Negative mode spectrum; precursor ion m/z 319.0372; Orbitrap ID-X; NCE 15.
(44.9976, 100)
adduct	[M+HCOO]-
formula	C11H9F3N2OS
name	1-(4-(trifluoromethyl)benzo[d]thiazol-2-yl)azetidin-3-ol
smiles	OC1CN(c2nc3c(C(F)(F)F)cccc3s2)C1
